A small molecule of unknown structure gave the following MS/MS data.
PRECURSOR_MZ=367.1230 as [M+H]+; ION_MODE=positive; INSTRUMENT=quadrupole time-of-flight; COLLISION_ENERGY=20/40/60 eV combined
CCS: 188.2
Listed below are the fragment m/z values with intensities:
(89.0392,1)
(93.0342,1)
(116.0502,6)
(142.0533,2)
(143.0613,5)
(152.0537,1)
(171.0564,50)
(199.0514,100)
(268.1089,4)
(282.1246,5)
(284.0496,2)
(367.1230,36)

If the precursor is [M+H]+, then M = 367.1230 - 1.0073 = 366.1157 Da.
Against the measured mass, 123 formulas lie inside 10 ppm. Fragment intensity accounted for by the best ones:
C12H18N10S2 0.0 ppm, 100%
C15H21ClF2N2O4 -0.2 ppm, 100%
C14H21F2N2O5P +0.3 ppm, 100%
C13H17F3N4O5 +1.7 ppm, 100%
C19H18N4O2S +1.8 ppm, 100%
Coverage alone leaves C19H18N4O2S and C12H18N10S2 tied. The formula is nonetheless C19H18N4O2S (+1.8 ppm, RDBE 13).
Diagnostic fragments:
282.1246 C16H16N3O2+, loss of C3H3NS
199.0514 C11H7N2O2+, loss of C8H12N2S
171.0564 C10H7N2O+, loss of C9H12N2OS
143.0613 C9H7N2+, loss of C10H12N2O2S
116.0502 C8H6N+, loss of C11H13N3O2S
Structural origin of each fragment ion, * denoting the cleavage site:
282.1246 *C1CCCCN1C(=O)c1cccc(Oc2cnccn2)c1
199.0514 *C(=O)c1cccc(Oc2cnccn2)c1
171.0564 *c1cccc(Oc2cnccn2)c1
So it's O=C(c1cccc(Oc2cnccn2)c1)N1CCCCC1c1nccs1, which fits C19H18N4O2S.
